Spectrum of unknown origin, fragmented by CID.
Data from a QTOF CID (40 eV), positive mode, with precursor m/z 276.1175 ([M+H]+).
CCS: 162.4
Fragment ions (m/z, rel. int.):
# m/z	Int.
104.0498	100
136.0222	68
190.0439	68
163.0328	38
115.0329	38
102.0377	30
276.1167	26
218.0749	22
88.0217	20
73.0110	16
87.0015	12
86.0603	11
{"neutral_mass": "275.1092", "precursor_ion": "C14H18N3OS+", "fragments": "218.0749 C11H12N3S+; 190.0439 C9H8N3S+; 163.0328 C8H7N2S+; 87.0015 C2H3N2S+; 86.0603 C4H8NO+", "formula": "C14H17N3OS", "rdbe": "8", "groups": "aniline nitrogen; benzene ring", "smiles": "c1(N2CCCOC(C)C2)nc(-c2ccccc2)ns1"}
